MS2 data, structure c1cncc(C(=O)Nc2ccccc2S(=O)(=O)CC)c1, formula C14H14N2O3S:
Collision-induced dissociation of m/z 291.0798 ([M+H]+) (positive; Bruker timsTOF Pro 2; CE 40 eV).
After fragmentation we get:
{"ions": [[78.034, 713, "C5H4N+"], [79.042, 580, "C5H5N+"], [106.030, 711, "C6H4NO+"], [169.077, 219, "C11H9N2+"], [170.061, 37], [197.072, 999, "C12H9N2O+"], [245.039, 104, "C12H9N2O2S+"]]}
